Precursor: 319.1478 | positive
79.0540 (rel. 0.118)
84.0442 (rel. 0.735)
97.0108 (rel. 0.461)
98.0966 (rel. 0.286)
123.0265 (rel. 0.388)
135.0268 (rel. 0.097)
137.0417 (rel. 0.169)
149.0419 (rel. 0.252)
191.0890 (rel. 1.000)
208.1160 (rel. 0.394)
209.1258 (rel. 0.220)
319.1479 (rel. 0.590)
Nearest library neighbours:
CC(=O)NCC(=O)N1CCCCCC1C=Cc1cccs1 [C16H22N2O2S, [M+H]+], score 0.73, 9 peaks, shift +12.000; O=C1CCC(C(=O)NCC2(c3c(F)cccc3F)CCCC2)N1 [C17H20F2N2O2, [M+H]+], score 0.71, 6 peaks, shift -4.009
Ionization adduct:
[M+H]+
Q: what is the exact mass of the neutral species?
318.1402
Possible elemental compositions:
C17H22N2O2S (+1.0 ppm), C12H25F3N2S2 (-1.9 ppm), C14H20F6O (-4.1 ppm), C15H21F3N2S (+8.7 ppm); 45 CHNOPSFCl formulas within 10 ppm
Identify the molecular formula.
C17H22N2O2S
Assign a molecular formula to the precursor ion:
C17H23N2O2S+
To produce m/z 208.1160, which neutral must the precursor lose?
C5H5NO2
SMILES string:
C1CCCCC(C=Cc2cccs2)N1C(=O)C1CCC(=O)N1
Instrument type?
Bruker timsTOF Pro 2
Energy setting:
20/40/60 eV combined
CCS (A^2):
167.0
